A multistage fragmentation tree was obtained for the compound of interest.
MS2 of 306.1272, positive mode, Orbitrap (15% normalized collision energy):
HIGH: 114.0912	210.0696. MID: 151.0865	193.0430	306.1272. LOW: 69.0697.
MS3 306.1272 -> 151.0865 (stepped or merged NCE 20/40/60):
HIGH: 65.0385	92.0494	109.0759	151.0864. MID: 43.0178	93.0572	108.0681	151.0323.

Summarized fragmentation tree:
C15H20N3O2S+ -(C7H9NOS)-> C8H11N2O+
Which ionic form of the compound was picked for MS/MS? [M+H]+
Formula: C15H19N3O2S
Structure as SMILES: CC(=O)Nc1ccc(NC(=S)NC(=O)C2CCCC2)cc1
Identity: N-{[4-(acetylamino)phenyl]carbamothioyl}cyclopentanecarboxamide
